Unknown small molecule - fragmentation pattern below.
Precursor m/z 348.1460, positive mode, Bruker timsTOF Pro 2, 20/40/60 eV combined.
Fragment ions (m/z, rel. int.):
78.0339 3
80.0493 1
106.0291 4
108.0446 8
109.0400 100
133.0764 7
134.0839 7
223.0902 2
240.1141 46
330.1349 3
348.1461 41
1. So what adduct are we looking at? [M+H]+
2. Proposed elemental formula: C19H17N5O2
3. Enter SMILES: Cc1cc(C(=O)Nc2ccc3c(c2)CCN3C(=O)c2cccnc2)[nH]n1
